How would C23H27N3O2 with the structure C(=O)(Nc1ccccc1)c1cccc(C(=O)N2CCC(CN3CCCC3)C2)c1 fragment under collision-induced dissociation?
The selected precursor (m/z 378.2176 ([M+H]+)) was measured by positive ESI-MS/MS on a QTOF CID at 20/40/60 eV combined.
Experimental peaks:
378.2175, 100.0 C23H28N3O2+
224.0710, 61.3 C14H10NO2+
196.0757, 2.8 C13H10NO+
170.0605, 61.6 C11H8NO+
168.0808, 2.8 C12H10N+
104.0256, 4.8
84.0807, 39.1 C5H10N+
Ion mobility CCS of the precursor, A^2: 193.7
